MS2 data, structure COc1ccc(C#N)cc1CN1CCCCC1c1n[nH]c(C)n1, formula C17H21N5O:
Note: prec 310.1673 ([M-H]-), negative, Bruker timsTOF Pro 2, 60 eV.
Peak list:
102.0349 107 (C7H4N-) / 108.0565 74 (C5H6N3-) / 131.0379 1000 / 142.0407 57 / 155.0485 61 / 156.0564 47 / 192.0565 45 / 209.0835 57 (C12H9N4-)
